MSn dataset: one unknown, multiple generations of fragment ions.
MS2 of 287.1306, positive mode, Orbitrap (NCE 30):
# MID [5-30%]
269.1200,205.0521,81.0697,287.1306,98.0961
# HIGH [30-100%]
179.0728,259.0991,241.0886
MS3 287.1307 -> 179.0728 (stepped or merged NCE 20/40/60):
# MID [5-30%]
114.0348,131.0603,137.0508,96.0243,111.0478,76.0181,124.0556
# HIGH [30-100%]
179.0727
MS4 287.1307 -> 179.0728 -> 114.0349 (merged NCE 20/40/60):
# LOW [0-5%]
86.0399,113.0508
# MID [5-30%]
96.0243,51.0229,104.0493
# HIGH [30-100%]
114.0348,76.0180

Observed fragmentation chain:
C15H16FN4O+ -(C7H8O)-> C8H8FN4+
Question: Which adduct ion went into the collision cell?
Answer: [M+H]+
Question: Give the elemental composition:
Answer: C15H15FN4O
Question: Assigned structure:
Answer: O=C(Nc1ccn(-c2ncccc2F)n1)C1CC12CCC2
Question: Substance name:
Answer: N-[1-(3-fluoropyridin-2-yl)-1H-pyrazol-3-yl]spiro[2.3]hexane-1-carboxamide
